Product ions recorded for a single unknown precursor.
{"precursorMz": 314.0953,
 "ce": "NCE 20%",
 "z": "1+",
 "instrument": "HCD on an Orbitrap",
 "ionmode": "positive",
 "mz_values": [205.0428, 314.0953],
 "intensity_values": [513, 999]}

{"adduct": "[M+H]+", "formula": "C16H15N3O2S", "groups": "amide, phenol, benzene ring, pyridine, thiophene", "smiles": "Cc1cc(C)c2c(N)c(C(=O)Nc3cccc(O)c3)sc2n1"}
